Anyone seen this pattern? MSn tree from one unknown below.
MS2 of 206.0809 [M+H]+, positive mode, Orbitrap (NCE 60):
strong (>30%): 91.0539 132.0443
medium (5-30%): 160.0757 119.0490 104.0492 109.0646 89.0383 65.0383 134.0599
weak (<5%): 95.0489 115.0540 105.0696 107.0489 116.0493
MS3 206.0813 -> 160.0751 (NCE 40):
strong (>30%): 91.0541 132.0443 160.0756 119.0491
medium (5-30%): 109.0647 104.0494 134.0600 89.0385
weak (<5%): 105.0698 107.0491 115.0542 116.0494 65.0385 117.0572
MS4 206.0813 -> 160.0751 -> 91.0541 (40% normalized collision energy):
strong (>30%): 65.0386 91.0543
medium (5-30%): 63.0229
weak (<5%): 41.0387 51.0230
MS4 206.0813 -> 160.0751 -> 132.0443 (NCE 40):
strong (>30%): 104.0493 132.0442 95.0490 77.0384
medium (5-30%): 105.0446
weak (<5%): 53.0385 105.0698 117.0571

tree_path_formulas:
C11H12NO3+ -(CH2O2)-> C10H10NO+ -(C3H3NO)-> C7H7+
C11H12NO3+ -(CH2O2)-> C10H10NO+ -(C2H4)-> C8H6NO+
Q: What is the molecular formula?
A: C11H11NO3
Q: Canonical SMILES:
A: CC(C(=O)O)N1Cc2ccccc2C1=O
